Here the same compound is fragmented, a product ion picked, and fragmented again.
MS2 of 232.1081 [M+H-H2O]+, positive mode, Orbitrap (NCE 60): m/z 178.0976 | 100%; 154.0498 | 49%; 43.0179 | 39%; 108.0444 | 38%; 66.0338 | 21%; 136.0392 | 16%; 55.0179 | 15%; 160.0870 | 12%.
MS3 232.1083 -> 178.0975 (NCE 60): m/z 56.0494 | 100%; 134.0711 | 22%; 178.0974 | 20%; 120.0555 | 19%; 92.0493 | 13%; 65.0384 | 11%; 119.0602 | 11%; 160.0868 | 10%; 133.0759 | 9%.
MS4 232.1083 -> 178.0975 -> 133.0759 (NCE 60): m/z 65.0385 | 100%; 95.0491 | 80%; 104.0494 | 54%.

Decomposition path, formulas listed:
C12H14N3O2+ -(C3H2O)-> C9H12N3O+ -(CH3NO)-> C8H9N2+
1. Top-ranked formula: C12H15N3O3
2. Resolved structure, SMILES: Cc1cc(=O)n(CCC(=O)O)c2nn(C)c(C)c12
